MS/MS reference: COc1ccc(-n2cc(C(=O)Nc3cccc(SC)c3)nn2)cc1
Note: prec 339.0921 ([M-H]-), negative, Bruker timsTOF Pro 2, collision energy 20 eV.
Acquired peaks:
123.0142, 13 / 131.0374, 100 / 131.0414, 14 / 138.0382, 69 / 146.0616, 51 / 162.0389, 82 / 281.0374, 13 / 296.0605, 32
